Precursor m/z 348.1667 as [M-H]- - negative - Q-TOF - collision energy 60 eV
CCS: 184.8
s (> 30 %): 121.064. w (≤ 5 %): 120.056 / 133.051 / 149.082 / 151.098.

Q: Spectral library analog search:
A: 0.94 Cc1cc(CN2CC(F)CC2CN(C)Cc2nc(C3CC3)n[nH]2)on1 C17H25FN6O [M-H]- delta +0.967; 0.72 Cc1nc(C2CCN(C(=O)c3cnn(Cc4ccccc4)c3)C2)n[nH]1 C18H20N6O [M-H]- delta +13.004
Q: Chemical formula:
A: C17H24FN5S
Q: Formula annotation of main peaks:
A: 149.082 C7H9N4-, 121.064 C6H7N3-
Q: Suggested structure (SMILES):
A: CN(Cc1nc(C2CC2)n[nH]1)CC1CC(F)CN1Cc1cccs1
